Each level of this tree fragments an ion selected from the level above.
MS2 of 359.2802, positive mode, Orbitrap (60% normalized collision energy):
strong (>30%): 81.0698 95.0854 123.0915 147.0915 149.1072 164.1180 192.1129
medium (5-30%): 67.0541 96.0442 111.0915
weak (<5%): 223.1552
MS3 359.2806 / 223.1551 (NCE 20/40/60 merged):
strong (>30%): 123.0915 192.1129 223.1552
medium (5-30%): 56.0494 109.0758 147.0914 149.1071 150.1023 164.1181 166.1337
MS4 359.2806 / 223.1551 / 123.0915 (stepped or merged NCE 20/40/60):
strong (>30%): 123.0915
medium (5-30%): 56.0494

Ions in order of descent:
C21H35N4O+, minus C10H16 gives C11H19N4O+, minus C4H8N2O gives C7H11N2+
Precursor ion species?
[M+H]+
Elemental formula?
C21H34N4O
In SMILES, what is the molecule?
C1C(=O)N(C)C(c2c(C)nn(C)c2C)C1NC1CCC2(CCCC2)CC1
